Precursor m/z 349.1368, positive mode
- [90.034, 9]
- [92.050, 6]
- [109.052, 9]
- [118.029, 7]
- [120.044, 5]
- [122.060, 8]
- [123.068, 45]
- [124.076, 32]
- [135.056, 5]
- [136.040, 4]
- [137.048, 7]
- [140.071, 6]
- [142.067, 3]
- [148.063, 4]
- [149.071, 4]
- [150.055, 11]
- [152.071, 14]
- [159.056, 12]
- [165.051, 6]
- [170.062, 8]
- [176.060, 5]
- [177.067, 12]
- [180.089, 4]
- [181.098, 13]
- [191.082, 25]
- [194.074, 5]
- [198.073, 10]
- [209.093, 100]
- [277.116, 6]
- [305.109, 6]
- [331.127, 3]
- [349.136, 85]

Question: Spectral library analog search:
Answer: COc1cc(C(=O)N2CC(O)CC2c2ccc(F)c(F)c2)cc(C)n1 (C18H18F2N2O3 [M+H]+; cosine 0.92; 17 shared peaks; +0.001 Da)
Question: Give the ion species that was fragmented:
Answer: [M+H]+
Question: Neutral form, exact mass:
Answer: 348.1285
Question: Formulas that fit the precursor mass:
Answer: C15H19F3N2O4 (-0.5 ppm), C18H18F2N2O3 (+2.8 ppm), C23H21ClO (+4.1 ppm), C13H24F4N2S2 (-6.3 ppm), C10H26ClN4O5P (-9.8 ppm); 84 CHNOPSFCl formulas within 10 ppm
Question: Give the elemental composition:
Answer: C18H18F2N2O3
Question: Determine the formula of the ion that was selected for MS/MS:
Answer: C18H19F2N2O3+
Question: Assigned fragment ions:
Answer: 209.093 C10H13N2O3+; 124.076 C7H10NO+; 123.068 C7H9NO+
Question: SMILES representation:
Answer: COc1cc(C(=O)N2CC(O)CC2c2cc(F)ccc2F)cc(C)n1
Question: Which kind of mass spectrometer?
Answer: Bruker timsTOF Pro 2
Question: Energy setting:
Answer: 40 eV
Question: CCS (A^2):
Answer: 174.4
